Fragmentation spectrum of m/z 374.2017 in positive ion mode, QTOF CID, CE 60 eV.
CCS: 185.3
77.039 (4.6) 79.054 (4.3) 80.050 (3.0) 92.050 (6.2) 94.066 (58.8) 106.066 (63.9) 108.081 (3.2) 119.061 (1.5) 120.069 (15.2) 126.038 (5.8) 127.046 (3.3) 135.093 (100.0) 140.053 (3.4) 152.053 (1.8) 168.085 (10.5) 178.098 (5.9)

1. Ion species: [M+H]+
2. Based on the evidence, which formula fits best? C19H27N5OS
3. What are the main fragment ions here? 178.098 C9H12N3O+; 168.085 C9H14NS+; 135.093 C8H11N2+; 126.038 C6H8NS+; 120.069 C7H8N2+; 106.066 C7H8N+; 94.066 C6H8N+; 92.050 C6H6N+
4. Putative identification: N-{[6-(dimethylamino)pyridin-2-yl]methyl}-3-(4-ethyl-1,3-thiazol-2-yl)piperidine-1-carboxamide
5. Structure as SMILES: CCc1csc(C2CCCN(C(=O)NCc3cccc(N(C)C)n3)C2)n1
